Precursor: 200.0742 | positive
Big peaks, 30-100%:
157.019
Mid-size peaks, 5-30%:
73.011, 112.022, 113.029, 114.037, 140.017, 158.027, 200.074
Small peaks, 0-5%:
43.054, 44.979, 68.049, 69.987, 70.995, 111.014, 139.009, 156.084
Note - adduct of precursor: [M+H]+. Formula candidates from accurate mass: C7H7F2N5 (-0.1 ppm), C9H13NO2S (+1.1 ppm), C6H14FNO3S (-4.6 ppm). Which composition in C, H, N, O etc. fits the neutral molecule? C9H13NO2S. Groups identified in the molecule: carboxylic acid, thiazole. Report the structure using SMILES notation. Cc1nc(CC(C)C)sc1C(=O)O. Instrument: Orbitrap ID-X. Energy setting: NCE 45%.
